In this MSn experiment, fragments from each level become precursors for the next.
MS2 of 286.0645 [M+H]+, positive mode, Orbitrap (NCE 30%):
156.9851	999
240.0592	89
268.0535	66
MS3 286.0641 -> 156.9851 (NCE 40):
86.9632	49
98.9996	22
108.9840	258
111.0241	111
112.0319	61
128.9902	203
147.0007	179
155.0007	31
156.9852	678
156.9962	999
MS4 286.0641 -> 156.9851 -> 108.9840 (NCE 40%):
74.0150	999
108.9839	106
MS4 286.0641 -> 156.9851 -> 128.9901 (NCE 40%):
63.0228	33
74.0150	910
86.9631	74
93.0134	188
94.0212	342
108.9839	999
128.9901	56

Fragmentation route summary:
C13H14ClFNO3+ -(C6H11NO2)-> C7H3ClFO+ -(CHFO)-> C6H2Cl+
C13H14ClFNO3+ -(C6H11NO2)-> C7H3ClFO+ -(CO)-> C6H3ClF+
FORMULA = C13H13ClFNO3
SMILES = O=C(O)C1CCCN(C(=O)c2c(F)cccc2Cl)C1
